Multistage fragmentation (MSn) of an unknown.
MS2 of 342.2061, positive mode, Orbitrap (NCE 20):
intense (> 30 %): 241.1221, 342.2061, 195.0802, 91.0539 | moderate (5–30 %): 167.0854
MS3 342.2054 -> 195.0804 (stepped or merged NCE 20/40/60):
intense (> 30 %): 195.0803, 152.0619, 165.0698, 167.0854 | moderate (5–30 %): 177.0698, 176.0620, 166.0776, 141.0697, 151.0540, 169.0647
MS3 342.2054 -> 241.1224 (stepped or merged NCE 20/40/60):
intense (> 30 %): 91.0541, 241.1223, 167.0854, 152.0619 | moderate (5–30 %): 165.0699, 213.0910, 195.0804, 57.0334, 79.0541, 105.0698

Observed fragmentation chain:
C21H28NO3+ -(C7H17NO2)-> C14H11O+
C21H28NO3+ -(C5H11NO)-> C16H17O2+
What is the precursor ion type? [M+H]+. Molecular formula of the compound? C21H27NO3. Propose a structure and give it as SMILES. CCOc1cccc(CNCC2CCCO2)c1OCc1ccccc1.
